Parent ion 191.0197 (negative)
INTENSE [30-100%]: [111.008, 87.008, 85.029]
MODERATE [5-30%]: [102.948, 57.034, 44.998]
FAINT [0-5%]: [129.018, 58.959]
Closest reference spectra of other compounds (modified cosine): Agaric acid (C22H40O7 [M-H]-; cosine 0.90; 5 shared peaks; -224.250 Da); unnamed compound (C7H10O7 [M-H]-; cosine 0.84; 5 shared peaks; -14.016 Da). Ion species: [M-H]-. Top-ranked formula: C6H8O7. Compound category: Carboxylic acids and derivatives / Tricarboxylic acids and derivatives. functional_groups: carboxylic acid, alcohol. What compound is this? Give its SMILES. O=C(O)CC(O)(CC(=O)O)C(=O)O. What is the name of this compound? citric acid. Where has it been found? Caenorhabditis elegans, Aronia melanocarpa and 18 more. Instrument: Orbitrap ID-X. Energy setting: NCE 30%.
